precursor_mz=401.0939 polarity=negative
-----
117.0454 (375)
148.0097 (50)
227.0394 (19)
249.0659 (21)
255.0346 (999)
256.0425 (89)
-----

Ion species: [M-H]-. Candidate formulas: C19H14N8OS (+0.1 ppm), C17H16FN6O3P (+1.5 ppm), C10H22F4N4O4S2 (-1.7 ppm), C19H24Cl2O5 (+2.7 ppm); 103 CHNOPSFCl formulas within 5 ppm. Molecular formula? C19H14N8OS. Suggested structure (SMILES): O=c1cc(CSc2nnnn2-c2ccccc2)nc2nc(-c3ccccc3)[nH]n12. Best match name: 2-phenyl-5-{[(1-phenyl-1H-tetrazol-5-yl)sulfanyl]methyl}[1,2,4]triazolo[1,5-a]pyrimidin-7(4H)-one. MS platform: Orbitrap ID-X. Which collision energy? NCE 30.
